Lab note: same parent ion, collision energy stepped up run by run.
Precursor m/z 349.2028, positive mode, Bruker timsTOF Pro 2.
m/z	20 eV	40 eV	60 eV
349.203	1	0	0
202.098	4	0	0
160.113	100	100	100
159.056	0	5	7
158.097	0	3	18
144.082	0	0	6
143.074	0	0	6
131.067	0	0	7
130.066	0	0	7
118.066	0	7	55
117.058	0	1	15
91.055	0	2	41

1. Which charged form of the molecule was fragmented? [M+H]+
2. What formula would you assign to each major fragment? 160.113 C11H14N+, 158.097 C11H12N+, 118.066 C8H8N+, 117.058 C8H7N+, 91.055 C7H7+
3. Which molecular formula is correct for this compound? C21H24N4O
4. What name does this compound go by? N,7-dimethyl-N-{[2-(pyrrolidin-1-yl)phenyl]methyl}imidazo[1,2-a]pyridine-2-carboxamide
5. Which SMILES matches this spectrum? Cc1ccn2cc(C(=O)N(C)Cc3ccccc3N3CCCC3)nc2c1
